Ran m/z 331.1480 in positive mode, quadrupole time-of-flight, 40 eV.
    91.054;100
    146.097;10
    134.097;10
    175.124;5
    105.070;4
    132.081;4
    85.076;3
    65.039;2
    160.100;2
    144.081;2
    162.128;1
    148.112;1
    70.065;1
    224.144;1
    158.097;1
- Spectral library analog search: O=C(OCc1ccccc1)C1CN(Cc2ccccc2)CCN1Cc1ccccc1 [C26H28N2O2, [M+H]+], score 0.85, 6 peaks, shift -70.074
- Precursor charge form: [M+H]+
- Candidate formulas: C18H22N2O2S (+1.6 ppm), C10H26N4O4S2 (+3.6 ppm), C10H18F4N6O2 (-6.1 ppm), C10H21ClF2N6O2 (+7.5 ppm), C15H24Cl2N4 (+8.8 ppm); 57 CHNOPSFCl formulas within 10 ppm
- Identify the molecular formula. C18H22N2O2S
- Propose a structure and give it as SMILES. CN1CCN(S(=O)(=O)Cc2ccccc2)C(c2ccccc2)C1
- Identity: 4-methyl-2-phenyl-1-phenylmethanesulfonylpiperazine
